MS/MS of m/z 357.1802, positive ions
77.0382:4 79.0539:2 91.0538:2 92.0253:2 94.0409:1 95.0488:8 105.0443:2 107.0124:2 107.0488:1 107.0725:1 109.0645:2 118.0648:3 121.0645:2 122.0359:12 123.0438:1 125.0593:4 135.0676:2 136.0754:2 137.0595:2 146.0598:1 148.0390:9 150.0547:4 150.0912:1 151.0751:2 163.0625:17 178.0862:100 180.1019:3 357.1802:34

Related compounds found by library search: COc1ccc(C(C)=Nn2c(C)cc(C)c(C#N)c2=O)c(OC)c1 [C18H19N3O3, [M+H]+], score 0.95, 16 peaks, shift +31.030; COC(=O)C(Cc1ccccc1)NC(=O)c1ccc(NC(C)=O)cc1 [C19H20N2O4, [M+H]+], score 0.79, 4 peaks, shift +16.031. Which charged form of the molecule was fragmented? [M+H]+. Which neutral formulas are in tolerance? C20H24N2O4 (-1.9 ppm), C13H21FN8O3 (+2.4 ppm), C20H27ClF2O (+3.0 ppm), C19H27F2O2P (+3.5 ppm), C13H29N2O7P (+4.7 ppm); 28 CHNOPSFCl formulas within 5 ppm. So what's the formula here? C20H24N2O4. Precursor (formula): C20H25N2O4+. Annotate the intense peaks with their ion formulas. 178.0862 C10H12NO2+; 163.0625 C9H9NO2+; 125.0593 C7H9O2+; 122.0359 C7H6O2+; 95.0488 C6H7O+. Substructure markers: 77.0382 = phenyl. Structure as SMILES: COc1ccc(C(C)=NN=C(C)c2ccc(OC)cc2OC)c(OC)c1. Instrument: Orbitrap ID-X. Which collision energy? merged NCE 20/30/60.
